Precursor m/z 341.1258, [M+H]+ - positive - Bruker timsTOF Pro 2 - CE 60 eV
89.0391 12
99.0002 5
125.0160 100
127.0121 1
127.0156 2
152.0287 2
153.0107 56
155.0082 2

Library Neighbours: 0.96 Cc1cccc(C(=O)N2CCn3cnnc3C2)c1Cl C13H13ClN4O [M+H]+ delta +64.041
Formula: C16H21ClN2O4
Diagnostic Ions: 125.0160 = chlorobenzyl
Groups: carboxylic acid; amide; tertiary amine; benzene ring; morpholine; aryl chloride
Smiles: Cc1cc(Cl)ccc1C(=O)N1CCOC(CN(C)CC(=O)O)C1
